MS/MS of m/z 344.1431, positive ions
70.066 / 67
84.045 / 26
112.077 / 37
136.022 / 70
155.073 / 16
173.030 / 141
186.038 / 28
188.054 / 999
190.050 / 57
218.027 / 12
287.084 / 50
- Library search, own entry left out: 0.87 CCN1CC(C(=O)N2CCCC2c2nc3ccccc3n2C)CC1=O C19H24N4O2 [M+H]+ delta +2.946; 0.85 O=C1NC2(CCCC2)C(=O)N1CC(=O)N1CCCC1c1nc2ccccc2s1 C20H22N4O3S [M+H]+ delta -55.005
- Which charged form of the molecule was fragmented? [M+H]+
- Composition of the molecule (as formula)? C18H21N3O2S
- m/z 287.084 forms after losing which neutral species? C3H7N
- Suggested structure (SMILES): c1(C2CCCN2C(=O)C2CC(=O)N(CC)C2)nc2ccccc2s1
- Which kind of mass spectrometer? Bruker timsTOF Pro 2
- Which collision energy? 40 eV
- Collision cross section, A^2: 176.1
